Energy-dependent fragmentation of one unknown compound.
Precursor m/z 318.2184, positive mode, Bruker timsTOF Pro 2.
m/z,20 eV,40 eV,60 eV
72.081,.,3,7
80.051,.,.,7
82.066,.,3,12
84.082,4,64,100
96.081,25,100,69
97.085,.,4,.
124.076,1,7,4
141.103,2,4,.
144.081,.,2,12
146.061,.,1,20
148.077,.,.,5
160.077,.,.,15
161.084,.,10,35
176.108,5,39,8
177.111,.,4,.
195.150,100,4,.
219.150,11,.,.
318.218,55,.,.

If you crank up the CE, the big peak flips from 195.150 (C11H19N2O+) to 84.082 (C5H10N+).
- Which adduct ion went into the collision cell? [M+H]+
- Annotate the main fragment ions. 219.150 C13H19N2O+, 195.150 C11H19N2O+, 176.108 C11H14NO+, 161.084 C10H11NO+, 160.077 C10H10NO+, 146.061 C9H8NO+, 144.081 C10H10N+, 96.081 C6H10N+
- MolecularFormula: C18H27N3O2
- Deduced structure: COc1ccccc1NC1CCN(CC(=O)N(C)C2CC2)CC1
